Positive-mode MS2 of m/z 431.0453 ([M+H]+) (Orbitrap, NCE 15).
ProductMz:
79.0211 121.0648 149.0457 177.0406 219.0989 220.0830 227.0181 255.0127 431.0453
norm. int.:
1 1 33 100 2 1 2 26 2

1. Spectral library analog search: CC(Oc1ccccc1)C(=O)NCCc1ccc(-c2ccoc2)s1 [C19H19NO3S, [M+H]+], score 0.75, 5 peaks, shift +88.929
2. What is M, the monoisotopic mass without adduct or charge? 430.0389
3. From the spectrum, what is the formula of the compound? C17H15BrN6O3
4. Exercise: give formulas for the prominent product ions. 255.0127 C10H12BrN2O+; 177.0406 C7H5N4O2+; 149.0457 C6H5N4O+
5. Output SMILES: O=C1NCCN(C(=O)Cn2ncn3nccc3c2=O)C1c1ccccc1Br
